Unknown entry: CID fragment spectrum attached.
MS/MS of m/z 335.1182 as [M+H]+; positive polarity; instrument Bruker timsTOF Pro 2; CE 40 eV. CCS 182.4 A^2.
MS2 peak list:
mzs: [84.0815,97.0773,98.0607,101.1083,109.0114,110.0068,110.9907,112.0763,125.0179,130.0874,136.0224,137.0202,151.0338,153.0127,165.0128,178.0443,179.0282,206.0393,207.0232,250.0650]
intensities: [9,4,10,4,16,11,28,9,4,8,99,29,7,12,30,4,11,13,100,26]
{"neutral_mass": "334.1100", "precursor_ion": "C15H19N4O3S+", "fragments": "250.0650 C11H12N3O2S+, 207.0232 C9H7N2O2S+, 165.0128 C7H5N2OS+", "formula": "C15H18N4O3S", "rdbe": "9", "groups": "amide; lactam; piperazine; thiophene", "smiles": "CC1(C)C(=O)NCCN1C(=O)CCc1nnc(-c2ccsc2)o1"}
